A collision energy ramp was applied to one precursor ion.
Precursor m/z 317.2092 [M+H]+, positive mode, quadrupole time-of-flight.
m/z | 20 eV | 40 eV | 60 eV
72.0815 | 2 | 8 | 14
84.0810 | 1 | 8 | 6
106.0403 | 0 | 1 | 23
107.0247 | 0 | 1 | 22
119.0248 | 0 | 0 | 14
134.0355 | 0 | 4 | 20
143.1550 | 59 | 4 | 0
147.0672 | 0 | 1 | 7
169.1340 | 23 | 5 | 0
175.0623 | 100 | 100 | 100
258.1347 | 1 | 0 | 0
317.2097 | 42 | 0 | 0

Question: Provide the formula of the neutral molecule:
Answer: C16H24N6O
Question: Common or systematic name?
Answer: 3-{[ethyl(methyl)amino]methyl}-N-{2-methyl-[1,2,4]triazolo[1,5-a]pyridin-6-yl}pyrrolidine-1-carboxamide
Question: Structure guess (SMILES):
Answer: C1C(CN(C)CC)CCN1C(=O)Nc1ccc2nc(C)nn2c1
